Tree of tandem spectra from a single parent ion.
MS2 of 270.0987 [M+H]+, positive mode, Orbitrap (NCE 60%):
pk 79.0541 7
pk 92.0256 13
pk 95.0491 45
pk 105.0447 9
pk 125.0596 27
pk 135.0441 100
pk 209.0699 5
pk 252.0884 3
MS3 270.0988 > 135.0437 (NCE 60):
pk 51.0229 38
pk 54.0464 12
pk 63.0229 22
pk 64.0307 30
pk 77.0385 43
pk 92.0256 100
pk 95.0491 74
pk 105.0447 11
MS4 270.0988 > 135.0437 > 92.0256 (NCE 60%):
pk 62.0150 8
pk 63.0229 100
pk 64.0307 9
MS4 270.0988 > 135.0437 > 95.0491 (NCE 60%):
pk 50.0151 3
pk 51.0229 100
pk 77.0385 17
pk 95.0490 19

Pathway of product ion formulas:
C13H12N5O2+ -(C5H5N5)-> C8H7O2+ -(C2H3O)-> C6H4O+
C13H12N5O2+ -(C5H5N5)-> C8H7O2+ -(C2O)-> C6H7O+
1. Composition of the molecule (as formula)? C13H11N5O2
2. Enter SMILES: COc1ccc(C(=O)Nc2nc3ncccn3n2)cc1
